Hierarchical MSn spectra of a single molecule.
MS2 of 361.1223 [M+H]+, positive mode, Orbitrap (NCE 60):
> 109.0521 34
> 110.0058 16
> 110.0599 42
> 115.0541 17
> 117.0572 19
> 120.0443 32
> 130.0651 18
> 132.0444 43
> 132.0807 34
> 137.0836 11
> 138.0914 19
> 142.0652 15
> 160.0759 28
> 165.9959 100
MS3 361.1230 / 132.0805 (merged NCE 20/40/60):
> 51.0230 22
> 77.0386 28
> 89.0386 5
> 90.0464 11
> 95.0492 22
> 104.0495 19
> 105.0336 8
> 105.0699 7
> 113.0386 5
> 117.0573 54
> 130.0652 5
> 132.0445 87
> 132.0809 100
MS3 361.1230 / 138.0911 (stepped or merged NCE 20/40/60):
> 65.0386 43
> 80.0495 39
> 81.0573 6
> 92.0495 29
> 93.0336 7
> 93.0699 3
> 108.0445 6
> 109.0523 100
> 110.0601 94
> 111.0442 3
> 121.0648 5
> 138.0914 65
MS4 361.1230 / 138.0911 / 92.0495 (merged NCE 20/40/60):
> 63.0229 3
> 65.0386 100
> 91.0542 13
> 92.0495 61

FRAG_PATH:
C18H21N2O4S+, minus C10H9NO3S gives C8H12NO+, minus C2H6O gives C6H6N+
- State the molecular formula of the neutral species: C18H20N2O4S
- Report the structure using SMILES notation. CCOc1ccccc1NC(=O)c1ccccc1NS(=O)(=O)C1CC1
